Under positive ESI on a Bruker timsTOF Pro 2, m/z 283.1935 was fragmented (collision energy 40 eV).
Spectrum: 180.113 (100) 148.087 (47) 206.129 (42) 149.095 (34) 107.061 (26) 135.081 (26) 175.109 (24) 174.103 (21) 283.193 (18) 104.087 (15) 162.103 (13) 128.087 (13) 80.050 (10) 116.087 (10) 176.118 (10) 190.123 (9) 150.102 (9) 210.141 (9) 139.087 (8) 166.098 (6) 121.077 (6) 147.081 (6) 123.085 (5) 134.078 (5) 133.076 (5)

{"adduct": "[M+H]+", "precursor_ion": "C14H24FN4O+", "fragments": "206.129 C11H16N3O+; 180.113 C9H14N3O+; 174.103 C10H12N3+; 148.087 C8H10N3+; 107.061 C6H7N2+", "formula": "C14H23FN4O", "groups": "methoxy, tertiary amine, aniline nitrogen, piperazine, pyrimidine", "smiles": "COCc1nc(C)cc(N2CCN(CCCF)CC2)n1"}
